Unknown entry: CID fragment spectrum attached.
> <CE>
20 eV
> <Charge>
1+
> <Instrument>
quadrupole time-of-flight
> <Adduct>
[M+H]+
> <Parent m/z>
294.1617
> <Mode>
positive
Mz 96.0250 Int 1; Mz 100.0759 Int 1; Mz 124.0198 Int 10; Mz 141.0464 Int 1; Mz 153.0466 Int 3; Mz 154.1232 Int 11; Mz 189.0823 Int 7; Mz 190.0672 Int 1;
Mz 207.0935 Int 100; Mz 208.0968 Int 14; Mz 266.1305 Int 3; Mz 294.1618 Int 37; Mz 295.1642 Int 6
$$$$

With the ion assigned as [M+H]+, the free molecule has mass 294.1617 - 1.0073 = 293.1544.
15 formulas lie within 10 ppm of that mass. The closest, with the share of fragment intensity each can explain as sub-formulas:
C16H24NO2P -0.1 ppm, 79%
C17H24ClNO -0.7 ppm, 75%
C15H20FN3O2 +1.6 ppm, 87%
C10H23N5O3S +7.7 ppm, 84%
Both C15H20FN3O2 and C10H23N5O3S annotate the same product ions, yet the formula is C15H20FN3O2 (+1.6 ppm, RDBE 7).
Annotated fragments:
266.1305 C13H17FN3O2+, loss of ethylene (C2H4)
207.0935 C11H12FN2O+, loss of morpholine (C4H9NO)
189.0823 C11H10FN2+, loss of C4H11NO2
154.1232 C9H16NO+, loss of C6H5FN2O
153.0466 C7H6FN2O+, loss of C8H15NO
124.0198 C6H3FNO+, loss of C9H18N2O
Fragment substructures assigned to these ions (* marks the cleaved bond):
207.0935 *C1CCN(C(=O)c2ccc(F)cn2)C1C
154.1232 *CCC(C(*)C)N1CCOCC1
153.0466 *CN(*)C(=O)c1ccc(F)cn1
124.0198 *C(=O)c1ccc(F)cn1
Everything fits CC1C(N2CCOCC2)CCN1C(=O)c1ccc(F)cn1, a C15H20FN3O2 molecule.
Positional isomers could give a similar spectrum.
